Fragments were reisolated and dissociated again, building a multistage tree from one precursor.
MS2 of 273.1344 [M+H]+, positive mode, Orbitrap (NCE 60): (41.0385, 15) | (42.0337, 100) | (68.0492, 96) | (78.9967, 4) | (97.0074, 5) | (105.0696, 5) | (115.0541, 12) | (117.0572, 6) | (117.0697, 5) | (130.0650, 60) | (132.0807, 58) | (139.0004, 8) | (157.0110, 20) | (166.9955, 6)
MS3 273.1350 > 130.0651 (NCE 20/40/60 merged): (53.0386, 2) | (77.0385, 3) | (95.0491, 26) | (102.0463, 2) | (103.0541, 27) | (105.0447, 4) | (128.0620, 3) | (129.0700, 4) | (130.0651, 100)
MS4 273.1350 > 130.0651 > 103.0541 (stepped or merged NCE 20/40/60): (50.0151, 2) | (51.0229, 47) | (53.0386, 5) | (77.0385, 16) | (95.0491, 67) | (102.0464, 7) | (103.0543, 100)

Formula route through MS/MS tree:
C14H17N4O2+ -(C5H9N3O2)-> C9H8N+ -(CHN)-> C8H7+
Formula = C14H16N4O2
Smiles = Cn1cc(CN2Cc3ccccc3CC2C(=O)O)nn1
